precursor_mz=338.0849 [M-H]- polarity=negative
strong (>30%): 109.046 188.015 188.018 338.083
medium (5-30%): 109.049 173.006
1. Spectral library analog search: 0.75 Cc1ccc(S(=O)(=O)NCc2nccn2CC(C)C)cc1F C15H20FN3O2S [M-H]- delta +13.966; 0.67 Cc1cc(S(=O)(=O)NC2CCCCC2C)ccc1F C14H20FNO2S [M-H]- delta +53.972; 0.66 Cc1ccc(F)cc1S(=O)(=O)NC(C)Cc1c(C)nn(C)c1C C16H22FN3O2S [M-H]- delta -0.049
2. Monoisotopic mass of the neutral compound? 339.0916
3. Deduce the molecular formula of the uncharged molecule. C14H17F4NO2S
4. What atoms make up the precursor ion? C14H16F4NO2S-
5. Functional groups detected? sulfonamide, benzene ring, trifluoromethyl, aryl fluoride
6. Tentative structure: Cc1ccc(F)c(S(=O)(=O)NC2CCCCC2C(F)(F)F)c1
7. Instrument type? Bruker timsTOF Pro 2
8. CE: 40 eV
9. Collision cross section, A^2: 168.6
